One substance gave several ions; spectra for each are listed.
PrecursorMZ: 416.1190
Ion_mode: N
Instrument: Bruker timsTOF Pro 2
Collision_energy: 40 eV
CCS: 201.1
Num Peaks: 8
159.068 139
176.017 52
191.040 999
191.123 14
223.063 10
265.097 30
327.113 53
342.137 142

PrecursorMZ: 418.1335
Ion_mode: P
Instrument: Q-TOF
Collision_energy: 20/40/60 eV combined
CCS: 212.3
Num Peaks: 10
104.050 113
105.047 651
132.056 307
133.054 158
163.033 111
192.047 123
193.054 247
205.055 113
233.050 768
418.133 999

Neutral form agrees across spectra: 417.1263 from 416.1190 as [M-H]-; 417.1262 from 418.1335 as [M+H]+.
FORMULA	C22H19N5O2S
FRAGMENTS	from the [M+H]+ precursor, 233.050 C10H9N4OS+, 205.055 C9H9N4S+, 193.054 C8H9N4S+, 104.050 C7H6N+
SMILES	Cn1c(SCC(=O)Nc2ccc(Oc3ccccc3)cc2)nnc1-c1ccncc1
